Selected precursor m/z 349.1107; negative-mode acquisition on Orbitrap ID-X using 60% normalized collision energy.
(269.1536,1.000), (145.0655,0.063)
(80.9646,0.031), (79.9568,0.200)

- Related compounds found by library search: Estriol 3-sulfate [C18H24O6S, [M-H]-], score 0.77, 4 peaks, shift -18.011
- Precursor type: [M-H]-
- Neutral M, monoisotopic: 350.1188
- Molecular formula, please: C18H22O5S
- Anything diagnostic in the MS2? 79.9568 = SO3 radical anion
- Chemical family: Sulfated steroids
- Natural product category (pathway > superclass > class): Terpenoids > Steroids > Estrane steroids
- Functional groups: ketone; sulfate ester; benzene ring; steroid-type tetracycle
- Please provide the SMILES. CC12CCC3c4ccc(OS(=O)(=O)O)cc4CCC3C1CCC2=O
- Proper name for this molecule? Estrone sulfate
